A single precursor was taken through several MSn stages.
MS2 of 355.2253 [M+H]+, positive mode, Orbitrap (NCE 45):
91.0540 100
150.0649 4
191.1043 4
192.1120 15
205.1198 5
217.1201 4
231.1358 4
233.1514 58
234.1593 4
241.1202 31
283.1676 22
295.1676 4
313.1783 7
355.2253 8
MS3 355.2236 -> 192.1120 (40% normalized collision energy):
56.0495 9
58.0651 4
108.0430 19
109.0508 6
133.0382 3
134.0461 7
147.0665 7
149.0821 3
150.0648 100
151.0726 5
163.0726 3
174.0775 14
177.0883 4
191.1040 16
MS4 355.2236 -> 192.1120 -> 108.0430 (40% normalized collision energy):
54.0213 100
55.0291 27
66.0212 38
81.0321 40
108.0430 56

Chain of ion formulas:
C19H27N6O+ -(C11H15O)-> C8H12N6+
Provide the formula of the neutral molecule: C19H26N6O
Assign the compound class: Organoheterocyclic compounds > Imidazopyrimidines > Purines and purine derivatives
Deduced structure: CCC(CO)Nc1nc(NCc2ccccc2)c2ncn(C(C)C)c2n1
Q: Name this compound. roscovitine
